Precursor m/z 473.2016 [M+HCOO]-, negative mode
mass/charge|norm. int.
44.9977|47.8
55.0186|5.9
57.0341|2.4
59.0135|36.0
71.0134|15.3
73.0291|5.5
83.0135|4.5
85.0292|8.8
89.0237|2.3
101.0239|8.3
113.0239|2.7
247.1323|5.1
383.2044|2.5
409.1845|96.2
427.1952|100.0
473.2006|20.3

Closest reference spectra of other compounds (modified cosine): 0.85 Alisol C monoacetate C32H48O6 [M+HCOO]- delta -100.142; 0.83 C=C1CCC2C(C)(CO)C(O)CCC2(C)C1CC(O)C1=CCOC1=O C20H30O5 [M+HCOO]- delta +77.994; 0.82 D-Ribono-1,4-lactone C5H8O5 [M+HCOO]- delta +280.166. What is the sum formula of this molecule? C21H32O9. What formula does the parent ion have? C22H33O11-. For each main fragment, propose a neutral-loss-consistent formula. 427.1952 C21H31O9-; 409.1845 C21H29O8-; 44.9977 CHO2-. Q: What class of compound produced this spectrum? Prenol lipids / Terpene lactones. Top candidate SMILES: C=C1C(=O)OC2CC(C)=C(C(C)CCCOC3OC(CO)C(O)C(O)C3O)C(O)C12. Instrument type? Orbitrap ID-X. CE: NCE 15/20/60 merged.
